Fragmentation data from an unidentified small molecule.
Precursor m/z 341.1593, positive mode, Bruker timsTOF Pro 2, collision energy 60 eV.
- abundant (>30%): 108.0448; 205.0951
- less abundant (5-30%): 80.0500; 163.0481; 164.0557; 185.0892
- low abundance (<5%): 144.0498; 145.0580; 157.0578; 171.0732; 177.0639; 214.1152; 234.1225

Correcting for [M+H]+, the parent compound comes out at 341.1593 - 1.0073 = 340.1520 Da.
49 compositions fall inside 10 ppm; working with C16H19F3N4O (+2.7 ppm; RDBE 8).
Which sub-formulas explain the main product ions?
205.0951 C9H12F3N2+, loss of C7H8N2O
177.0639 C7H8F3N2+, loss of C9H12N2O
164.0557 C6H7F3N2+, loss of C10H13N2O
163.0481 C6H6F3N2+, loss of C10H14N2O
108.0448 C6H6NO+, loss of C10H14F3N3
80.0500 C5H6N+, loss of C11H14F3N3O
Match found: C16H19F3N4O / Cc1[nH]ccc1C(=O)N1CCCC(c2nc(C(F)(F)F)cn2C)C1
